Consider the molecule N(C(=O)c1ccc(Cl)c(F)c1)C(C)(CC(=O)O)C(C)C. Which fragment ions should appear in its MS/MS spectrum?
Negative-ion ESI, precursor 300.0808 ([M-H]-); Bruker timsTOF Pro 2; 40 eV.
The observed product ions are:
       m/z       Int.
   171.998        100
   128.992         47
   108.986         15
   171.003          4
CCS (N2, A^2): 168.3
